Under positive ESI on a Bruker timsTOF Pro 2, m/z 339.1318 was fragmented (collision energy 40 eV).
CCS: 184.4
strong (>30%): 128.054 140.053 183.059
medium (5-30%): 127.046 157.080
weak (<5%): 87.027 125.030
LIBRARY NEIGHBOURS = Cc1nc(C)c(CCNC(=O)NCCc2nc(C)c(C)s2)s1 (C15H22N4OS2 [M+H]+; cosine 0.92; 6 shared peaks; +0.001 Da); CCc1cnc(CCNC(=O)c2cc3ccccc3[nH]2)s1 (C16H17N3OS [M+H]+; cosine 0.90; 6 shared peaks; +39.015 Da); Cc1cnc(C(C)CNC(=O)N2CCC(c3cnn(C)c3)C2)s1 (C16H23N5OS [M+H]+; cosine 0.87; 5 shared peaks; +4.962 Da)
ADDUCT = [M+H]+
FORMULA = C15H22N4OS2
PRECURSOR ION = C15H23N4OS2+
GROUPS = urea, thiazole
SMILES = n1cc(CC)sc1CCNC(=O)NC(C)(C)c1nc(C)cs1
